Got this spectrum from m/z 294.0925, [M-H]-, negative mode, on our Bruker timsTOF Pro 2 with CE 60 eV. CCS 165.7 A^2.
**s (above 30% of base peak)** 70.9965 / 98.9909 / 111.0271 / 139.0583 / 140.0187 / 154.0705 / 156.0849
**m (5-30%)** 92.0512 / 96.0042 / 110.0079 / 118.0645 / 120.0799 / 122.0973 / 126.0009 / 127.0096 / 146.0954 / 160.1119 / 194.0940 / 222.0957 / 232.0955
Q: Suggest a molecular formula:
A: C13H17N3O3S
Q: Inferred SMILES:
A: Cc1nnsc1C(=O)N1C(C(=O)O)CC2CCCCC21
Q: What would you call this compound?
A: 1-(4-methyl-1,2,3-thiadiazole-5-carbonyl)-octahydro-1H-indole-2-carboxylic acid
